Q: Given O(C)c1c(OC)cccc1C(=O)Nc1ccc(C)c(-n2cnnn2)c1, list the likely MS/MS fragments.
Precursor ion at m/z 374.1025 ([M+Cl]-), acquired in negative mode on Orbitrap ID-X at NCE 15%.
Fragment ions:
tall (over 30%): m/z 338.1253
medium (5 to 30%): m/z 44.9977, 324.1111
